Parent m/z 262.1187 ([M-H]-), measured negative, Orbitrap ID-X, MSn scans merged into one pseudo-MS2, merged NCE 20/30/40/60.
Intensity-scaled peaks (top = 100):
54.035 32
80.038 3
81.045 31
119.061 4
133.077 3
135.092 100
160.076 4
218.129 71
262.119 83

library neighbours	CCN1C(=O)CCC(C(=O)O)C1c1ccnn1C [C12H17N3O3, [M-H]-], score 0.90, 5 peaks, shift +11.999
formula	C13H17N3O3
fragments	218.129 C12H16N3O-, 135.092 C8H11N2-, 119.061 C7H7N2-, 81.045 C4H5N2-, 54.035 C3H4N-
groups	carboxylic acid, lactam, pyrazole
smiles	Cn1nccc1C1C(C(=O)O)CCC(=O)N1C1CC1
